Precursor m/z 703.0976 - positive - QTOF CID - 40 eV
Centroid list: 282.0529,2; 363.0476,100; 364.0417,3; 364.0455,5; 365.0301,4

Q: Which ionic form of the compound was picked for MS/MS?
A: [2M+Na]+
Q: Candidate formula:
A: C14H16N2O4S2
